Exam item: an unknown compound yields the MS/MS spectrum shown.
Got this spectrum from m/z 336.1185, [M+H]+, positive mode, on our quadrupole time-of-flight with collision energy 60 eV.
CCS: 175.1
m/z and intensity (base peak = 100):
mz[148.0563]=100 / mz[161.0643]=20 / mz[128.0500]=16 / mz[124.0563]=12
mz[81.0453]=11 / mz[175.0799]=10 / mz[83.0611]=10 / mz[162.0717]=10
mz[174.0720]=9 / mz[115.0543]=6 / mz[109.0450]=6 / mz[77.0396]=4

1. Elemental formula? C16H18FN3O2S
2. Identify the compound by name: 7'-fluoro-1'-[(1-methyl-1H-pyrazol-5-yl)sulfonyl]-1',2'-dihydrospiro[cyclopentane-1,3'-indole]
3. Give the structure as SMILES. Cn1nccc1S(=O)(=O)N1CC2(CCCC2)c2cccc(F)c21
